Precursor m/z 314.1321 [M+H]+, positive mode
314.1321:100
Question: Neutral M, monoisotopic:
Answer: 313.1249
Question: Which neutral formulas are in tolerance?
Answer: C17H19N3OS (-0.2 ppm), C16H21ClFNO2 (+1.1 ppm), C9H21ClFN7S (-1.1 ppm), C12H14F3N7 (-4.6 ppm); 15 CHNOPSFCl formulas within 5 ppm
Question: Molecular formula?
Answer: C17H19N3OS
Question: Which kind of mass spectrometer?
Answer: Orbitrap ID-X
Question: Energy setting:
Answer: 20% (normalized)
